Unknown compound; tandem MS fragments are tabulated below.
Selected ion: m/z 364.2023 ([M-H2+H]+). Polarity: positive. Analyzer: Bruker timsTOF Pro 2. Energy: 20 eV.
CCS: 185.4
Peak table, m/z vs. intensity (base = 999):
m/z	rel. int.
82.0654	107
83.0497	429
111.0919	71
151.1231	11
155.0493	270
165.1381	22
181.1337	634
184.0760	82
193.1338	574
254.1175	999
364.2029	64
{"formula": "C22H27N3O2", "smiles": "Cc1nn(C)c(C)c1C1OCCC1CNC(=O)c1ccc2c(c1)CCC=C2"}
